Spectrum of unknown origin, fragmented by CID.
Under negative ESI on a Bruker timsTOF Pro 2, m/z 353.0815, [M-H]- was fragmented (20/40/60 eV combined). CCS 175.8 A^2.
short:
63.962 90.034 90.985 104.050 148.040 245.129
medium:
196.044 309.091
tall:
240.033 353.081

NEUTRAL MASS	354.0886
PRECURSOR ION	C15H17N2O6S-
FRAGMENTS	309.091 C14H17N2O4S-; 240.033 C10H10NO4S-; 196.044 C9H10NO2S-; 90.985 C2H3O2S-; 63.962 O2S-
NEUTRAL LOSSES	CO2 (carbon dioxide) to 309.091
FORMULA	C15H18N2O6S
RDBE	8
GROUPS	carboxylic acid, amide, aniline nitrogen, sulfonamide, benzene ring, morpholine
SMILES	O=C(O)C1COCCN1C(=O)c1cccc(N2CCCS2(=O)=O)c1
NAME	4-[3-(1,1-dioxo-1lambda6,2-thiazolidin-2-yl)benzoyl]morpholine-3-carboxylic acid
